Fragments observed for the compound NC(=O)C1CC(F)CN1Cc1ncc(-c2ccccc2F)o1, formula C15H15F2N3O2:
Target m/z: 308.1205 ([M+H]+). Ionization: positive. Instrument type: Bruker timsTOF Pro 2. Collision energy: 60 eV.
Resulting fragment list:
68.049 Th, 0.08
74.015 Th, 0.03
75.023 Th, 0.10
88.056 Th, 0.39
95.029 Th, 0.10
101.039 Th, 0.71
121.045 Th, 1.00
123.025 Th, 0.45
129.045 Th, 0.05
